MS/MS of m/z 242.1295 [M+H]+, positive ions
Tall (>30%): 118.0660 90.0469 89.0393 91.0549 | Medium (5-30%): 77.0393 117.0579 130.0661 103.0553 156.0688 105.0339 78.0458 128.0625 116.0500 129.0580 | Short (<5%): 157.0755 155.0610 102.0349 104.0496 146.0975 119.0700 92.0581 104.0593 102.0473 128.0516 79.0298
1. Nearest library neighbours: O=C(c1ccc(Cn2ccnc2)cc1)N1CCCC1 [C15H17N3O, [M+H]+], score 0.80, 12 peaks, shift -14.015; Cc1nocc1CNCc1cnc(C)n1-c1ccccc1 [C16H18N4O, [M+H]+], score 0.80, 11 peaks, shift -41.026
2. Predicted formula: C14H15N3O
3. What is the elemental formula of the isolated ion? C14H16N3O+
4. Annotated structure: O=C(c1ccc(Cn2cccn2)cc1)N1CCC1
5. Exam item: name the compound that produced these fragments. 1-{[4-(azetidine-1-carbonyl)phenyl]methyl}-1H-pyrazole
6. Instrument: Bruker timsTOF Pro 2
7. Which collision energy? 60 eV
8. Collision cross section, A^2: 159.7
